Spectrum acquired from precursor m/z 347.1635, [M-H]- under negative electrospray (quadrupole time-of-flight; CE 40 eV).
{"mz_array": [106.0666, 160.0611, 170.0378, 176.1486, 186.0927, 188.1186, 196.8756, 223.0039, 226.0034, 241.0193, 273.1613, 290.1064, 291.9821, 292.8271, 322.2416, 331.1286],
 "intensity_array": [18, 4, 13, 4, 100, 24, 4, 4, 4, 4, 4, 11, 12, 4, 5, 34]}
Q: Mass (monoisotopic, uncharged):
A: 348.1699
Q: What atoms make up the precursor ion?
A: C19H19N6O-
Q: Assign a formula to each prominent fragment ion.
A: 188.1186 C11H14N3-; 186.0927 C12H12NO-; 106.0666 C7H8N-
Q: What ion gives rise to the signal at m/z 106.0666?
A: C7H8N-
Q: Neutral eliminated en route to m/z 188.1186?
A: C8H5N3O
Q: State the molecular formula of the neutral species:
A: C19H20N6O
Q: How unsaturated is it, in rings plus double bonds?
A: 13
Q: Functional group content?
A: amide, nitrile, pyridine, pyrrolidine
Q: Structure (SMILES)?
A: N#Cc1ccncc1C(=O)N1CC(c2nc(C3CC3)n[nH]2)C(C2CC2)C1
